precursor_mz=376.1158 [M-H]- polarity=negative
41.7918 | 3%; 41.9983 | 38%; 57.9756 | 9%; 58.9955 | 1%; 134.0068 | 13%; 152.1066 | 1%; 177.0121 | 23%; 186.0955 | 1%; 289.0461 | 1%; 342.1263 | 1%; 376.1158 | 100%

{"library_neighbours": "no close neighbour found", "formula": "C18H23N3O2S2", "fragments": "177.0121 C8H5N2OS-, 134.0068 C7H4NS-, 41.9983 CNO-", "diagnostic_ions": "41.9983 = cyanate", "groups": "amide, tertiary amine, thioether, benzene ring, morpholine, thiazole", "smiles": "O=C(NCC1(N2CCOCC2)CCSCC1)c1ccc2ncsc2c1", "instrument": "Orbitrap ID-X, MSn scans merged into one pseudo-MS2", "collision_energy": "NCE 20/40/45/60 merged"}
